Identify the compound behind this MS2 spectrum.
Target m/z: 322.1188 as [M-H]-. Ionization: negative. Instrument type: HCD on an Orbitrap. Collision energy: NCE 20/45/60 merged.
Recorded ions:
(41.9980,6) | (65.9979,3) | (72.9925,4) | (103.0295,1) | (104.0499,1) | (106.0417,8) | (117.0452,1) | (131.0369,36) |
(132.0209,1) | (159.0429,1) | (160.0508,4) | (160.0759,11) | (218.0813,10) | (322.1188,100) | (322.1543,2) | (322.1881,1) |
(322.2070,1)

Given [M-H]-, one obtains M = 322.1188 + 1.0073 = 323.1261 Da.
Neutral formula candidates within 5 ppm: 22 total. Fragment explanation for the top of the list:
C12H18N7O2P +0.4 ppm, 84%
C11H14FN9O2 +1.9 ppm, 84%
C18H17N3O3 -2.8 ppm, 100%
C9H19FN7O3P -3.2 ppm, 95%
C11H17N9OS -5.0 ppm, 95%
Since C18H17N3O3 explains more fragment intensity than any rival, it was chosen (-2.8 ppm, RDBE 12).
Proposed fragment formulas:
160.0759 C10H10NO-, loss of C8H6N2O2
160.0508 C8H6N3O-, loss of C10H10O2
131.0369 C8H5NO-, loss of C10H11N2O2
65.9979 C3NO-, loss of C15H16N2O2
41.9980 CNO-, loss of C17H16N2O2; cyanate
Which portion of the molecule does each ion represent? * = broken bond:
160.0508 *Nc1cc(-c2cccnc2)no1
131.0369 *NC(=O)Cc1ccc(*)cc1
65.9979 *c1cc(*)on1
The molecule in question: 2-(4-ETHOXYPHENYL)-N-[3-(PYRIDIN-3-YL)-1,2-OXAZOL-5-YL]ACETAMIDE (C18H17N3O3), SMILES CCOc1ccc(CC(=O)Nc2cc(-c3cccnc3)no2)cc1.
